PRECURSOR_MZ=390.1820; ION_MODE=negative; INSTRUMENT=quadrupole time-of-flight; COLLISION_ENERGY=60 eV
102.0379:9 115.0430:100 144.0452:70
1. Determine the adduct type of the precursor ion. [M-H]-
2. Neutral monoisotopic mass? 391.1896
3. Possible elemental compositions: C11H25F4N9S (+0.8 ppm), C23H25N3O3 (-0.8 ppm), C15H26FN5O6 (+6.6 ppm), C18H25N5O5 (+9.5 ppm); 80 CHNOPSFCl formulas within 10 ppm
4. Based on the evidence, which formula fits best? C23H25N3O3
5. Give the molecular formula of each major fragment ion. 144.0452 C9H6NO-, 115.0430 C8H5N-
6. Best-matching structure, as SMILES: O=C(NCc1ccccc1CN1CCC(O)CC1)c1ccc(-c2cnco2)cc1
